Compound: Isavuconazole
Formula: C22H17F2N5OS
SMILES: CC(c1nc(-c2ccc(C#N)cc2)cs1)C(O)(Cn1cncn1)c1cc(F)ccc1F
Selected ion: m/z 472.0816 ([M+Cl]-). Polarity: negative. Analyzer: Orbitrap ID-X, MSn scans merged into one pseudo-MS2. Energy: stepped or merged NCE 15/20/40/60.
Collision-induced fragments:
222.0476 999
93.0143 845 C6H2F-
113.0206 540 C6H3F2-
202.0415 533
108.0201 507 C4H2N3O-
65.9983 178
73.0081 166 C6H-
213.0485 158
119.0300 102
65.0143 90 C3HN2-
85.0116 72
80.0252 64 C3H2N3-
174.0467 59 C9H5FN3-
120.0252 57
68.0252 53 C2H2N3-
